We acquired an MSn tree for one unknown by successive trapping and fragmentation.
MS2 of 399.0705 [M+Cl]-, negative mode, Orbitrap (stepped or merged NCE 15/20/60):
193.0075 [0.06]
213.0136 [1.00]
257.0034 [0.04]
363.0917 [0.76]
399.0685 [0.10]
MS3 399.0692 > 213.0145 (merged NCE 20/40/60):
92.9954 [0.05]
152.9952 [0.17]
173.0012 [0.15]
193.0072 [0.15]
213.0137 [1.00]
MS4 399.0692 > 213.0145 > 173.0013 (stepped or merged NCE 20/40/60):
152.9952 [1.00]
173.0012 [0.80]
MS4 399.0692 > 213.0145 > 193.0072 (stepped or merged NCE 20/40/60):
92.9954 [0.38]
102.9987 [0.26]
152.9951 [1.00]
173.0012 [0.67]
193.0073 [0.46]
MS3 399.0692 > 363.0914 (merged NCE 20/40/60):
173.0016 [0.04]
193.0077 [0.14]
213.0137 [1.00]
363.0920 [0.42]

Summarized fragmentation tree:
C16H14ClF6N2O- -(C8H11ClN2O)-> C8H3F6- -(F2H2)-> C8HF4-
C16H14ClF6N2O- -(C8H11ClN2O)-> C8H3F6- -(FH)-> C8H2F5-
C16H14ClF6N2O- -(ClH)-> C16H13F6N2O-
1. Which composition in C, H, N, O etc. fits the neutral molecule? C16H14F6N2O
2. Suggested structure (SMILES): c1c(C(=O)NCCCn2cccc2)cc(C(F)(F)F)cc1C(F)(F)F
